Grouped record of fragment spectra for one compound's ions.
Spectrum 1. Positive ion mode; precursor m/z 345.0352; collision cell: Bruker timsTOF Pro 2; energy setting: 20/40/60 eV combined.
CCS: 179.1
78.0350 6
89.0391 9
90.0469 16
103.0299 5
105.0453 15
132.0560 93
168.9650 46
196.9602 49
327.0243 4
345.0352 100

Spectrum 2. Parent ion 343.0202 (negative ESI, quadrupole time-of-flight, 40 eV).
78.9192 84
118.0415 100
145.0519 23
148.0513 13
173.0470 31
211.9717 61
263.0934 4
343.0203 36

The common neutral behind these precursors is 344.0279 from 345.0352 as [M+H]+; 344.0275 from 343.0202 as [M-H]-.
Neutral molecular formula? C15H13BrN4O
What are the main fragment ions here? from the [M-H]- precursor, 211.9717 C8H7BrNO-, 173.0470 C8H5N4O-, 145.0519 C7H5N4-, 118.0415 C6H4N3-, 78.9192 Br-
Propose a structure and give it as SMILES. Cc1cc(Br)cc(C(=O)NCc2nc3cccnc3[nH]2)c1
